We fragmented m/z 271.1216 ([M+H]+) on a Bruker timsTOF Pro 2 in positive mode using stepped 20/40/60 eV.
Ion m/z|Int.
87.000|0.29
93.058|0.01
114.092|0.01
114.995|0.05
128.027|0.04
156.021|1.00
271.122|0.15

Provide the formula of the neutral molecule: C13H19ClN2O2. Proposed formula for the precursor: C13H20ClN2O2+. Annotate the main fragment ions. 156.021 C7H7ClNO+; 128.027 C6H7ClN+. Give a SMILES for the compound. COc1ncc(CN2CCC(O)CC2C)cc1Cl.
